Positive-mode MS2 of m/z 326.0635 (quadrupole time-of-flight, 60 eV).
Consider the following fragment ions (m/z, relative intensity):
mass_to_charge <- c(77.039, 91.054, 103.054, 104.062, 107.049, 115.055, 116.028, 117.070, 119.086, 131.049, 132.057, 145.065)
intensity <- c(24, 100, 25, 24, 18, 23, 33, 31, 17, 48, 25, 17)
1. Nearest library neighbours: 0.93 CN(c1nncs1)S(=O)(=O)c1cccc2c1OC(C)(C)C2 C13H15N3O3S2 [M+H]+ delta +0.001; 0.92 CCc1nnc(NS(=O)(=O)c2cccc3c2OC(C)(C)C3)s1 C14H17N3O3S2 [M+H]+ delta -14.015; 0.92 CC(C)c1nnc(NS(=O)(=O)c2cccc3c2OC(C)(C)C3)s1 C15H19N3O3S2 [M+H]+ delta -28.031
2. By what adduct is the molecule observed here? [M+H]+
3. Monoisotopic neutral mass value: 325.0555
4. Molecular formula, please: C13H15N3O3S2
5. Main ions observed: 131.049 C9H7O+; 117.070 C9H9+; 116.028 C3H6N3S+; 115.055 C9H7+; 104.062 C8H8+; 103.054 C8H7+; 91.054 C7H7+; 77.039 C6H5+
6. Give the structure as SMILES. S(=O)(=O)(Nc1nnc(C)s1)c1cccc2c1OC(C)(C)C2
7. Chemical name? 2,2-dimethyl-N-(5-methyl-1,3,4-thiadiazol-2-yl)-2,3-dihydro-1-benzofuran-7-sulfonamide
